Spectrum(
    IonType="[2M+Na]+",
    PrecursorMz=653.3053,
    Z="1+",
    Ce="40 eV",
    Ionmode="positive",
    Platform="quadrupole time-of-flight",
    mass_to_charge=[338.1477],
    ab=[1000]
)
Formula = C17H21N3O3
Fragments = 338.1477 C17H21N3NaO3+
Rdbe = 9
